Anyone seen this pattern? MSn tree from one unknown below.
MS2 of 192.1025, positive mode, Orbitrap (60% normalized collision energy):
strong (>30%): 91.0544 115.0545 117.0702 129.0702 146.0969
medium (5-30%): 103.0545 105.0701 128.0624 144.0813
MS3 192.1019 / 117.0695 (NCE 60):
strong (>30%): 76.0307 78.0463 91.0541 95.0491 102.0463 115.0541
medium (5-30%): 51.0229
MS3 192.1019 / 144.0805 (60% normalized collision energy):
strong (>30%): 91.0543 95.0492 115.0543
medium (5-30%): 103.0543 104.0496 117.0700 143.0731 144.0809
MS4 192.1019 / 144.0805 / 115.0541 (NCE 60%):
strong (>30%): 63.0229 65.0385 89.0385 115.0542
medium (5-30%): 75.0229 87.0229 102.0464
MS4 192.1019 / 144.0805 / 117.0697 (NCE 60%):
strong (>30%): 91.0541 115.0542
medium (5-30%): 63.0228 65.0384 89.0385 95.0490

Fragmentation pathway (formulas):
C11H14NO2+, minus C2H5NO2 gives C9H9+
C11H14NO2+, minus CH4O2 gives C10H10N+, minus CH3N gives C9H7+
C11H14NO2+, minus CH4O2 gives C10H10N+, minus CHN gives C9H9+
Which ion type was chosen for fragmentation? [M+H]+. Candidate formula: C11H13NO2. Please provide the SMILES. O=C(O)C1NCCC1c1ccccc1.
